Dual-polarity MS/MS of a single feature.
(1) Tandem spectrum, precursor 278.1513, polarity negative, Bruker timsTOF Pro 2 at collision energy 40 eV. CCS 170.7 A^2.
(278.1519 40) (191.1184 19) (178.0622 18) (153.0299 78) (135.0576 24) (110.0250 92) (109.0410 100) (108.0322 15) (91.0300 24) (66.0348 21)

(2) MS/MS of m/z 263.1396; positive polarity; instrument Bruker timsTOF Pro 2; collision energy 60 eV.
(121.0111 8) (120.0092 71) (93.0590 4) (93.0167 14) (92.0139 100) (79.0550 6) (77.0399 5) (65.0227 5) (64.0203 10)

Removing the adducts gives 279.1586 from 278.1513 as [M-H]-, 279.1589 from 263.1396 as [M+H-NH3]+.
Formula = C14H21N3O3
Fragments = from the [M-H]- precursor, 135.0576 C7H7N2O-; 110.0250 C5H4NO2-; 109.0410 C5H5N2O-; 91.0300 C5H3N2-; 66.0348 C4H4N-
Smiles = CC(C)(C)C1CN(C(=O)c2ccc(C(N)=O)[nH]2)CCO1
